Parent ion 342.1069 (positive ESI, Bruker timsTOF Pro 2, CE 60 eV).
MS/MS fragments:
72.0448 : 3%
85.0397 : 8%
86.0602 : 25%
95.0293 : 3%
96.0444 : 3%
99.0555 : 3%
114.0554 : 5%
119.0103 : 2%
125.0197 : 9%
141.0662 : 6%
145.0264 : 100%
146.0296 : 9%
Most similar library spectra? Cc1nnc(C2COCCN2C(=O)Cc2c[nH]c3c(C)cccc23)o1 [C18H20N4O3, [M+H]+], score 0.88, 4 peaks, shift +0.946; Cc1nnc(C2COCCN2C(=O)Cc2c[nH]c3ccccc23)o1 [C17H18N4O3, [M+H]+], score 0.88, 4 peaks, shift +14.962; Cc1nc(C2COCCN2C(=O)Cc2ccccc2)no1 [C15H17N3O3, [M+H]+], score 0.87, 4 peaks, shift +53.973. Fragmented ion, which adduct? [M+H]+. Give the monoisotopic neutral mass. 341.0987. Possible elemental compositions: C12H24ClN3O2S2 (-0.7 ppm), C11H20ClN3O7 (+1.9 ppm), C13H19F3NO4P (-2.2 ppm), C15H14F3N3O3 (+2.6 ppm), C13H14ClF2N7 (+8.5 ppm); 81 CHNOPSFCl formulas within 10 ppm. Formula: C15H14F3N3O3. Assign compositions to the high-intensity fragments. 145.0264 C7H4F3+; 125.0197 C7H3F2+; 86.0602 C4H8NO+. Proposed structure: Cc1nnc(C2CN(C(=O)Cc3cc(F)c(F)cc3F)CCO2)o1.
